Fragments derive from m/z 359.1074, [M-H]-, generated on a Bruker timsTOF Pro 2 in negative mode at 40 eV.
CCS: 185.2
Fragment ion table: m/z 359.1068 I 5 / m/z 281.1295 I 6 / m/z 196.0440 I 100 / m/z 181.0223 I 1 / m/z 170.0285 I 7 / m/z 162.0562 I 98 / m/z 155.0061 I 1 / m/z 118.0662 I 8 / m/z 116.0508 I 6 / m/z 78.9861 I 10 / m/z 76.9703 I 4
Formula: C18H20N2O4S
Smiles: c1c(C(=O)NC(C)c2ccccc2NS(C)(=O)=O)ccc2c1COC2
